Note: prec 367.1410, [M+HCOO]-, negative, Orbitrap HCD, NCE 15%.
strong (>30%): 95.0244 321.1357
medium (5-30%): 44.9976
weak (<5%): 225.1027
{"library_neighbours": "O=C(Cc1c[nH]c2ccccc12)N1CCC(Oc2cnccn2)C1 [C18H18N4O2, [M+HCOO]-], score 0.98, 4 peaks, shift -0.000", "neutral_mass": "322.1430", "formula": "C18H18N4O2", "precursor_ion": "C19H19N4O4-", "fragments": "321.1357 C18H17N4O2-; 95.0244 C4H3N2O-", "neutral_losses": "CH2O2 (formic acid from the adduct) to 321.1357", "smiles": "N#Cc1ccc(C(=O)NC2CCC(Oc3ncccn3)CC2)cc1"}
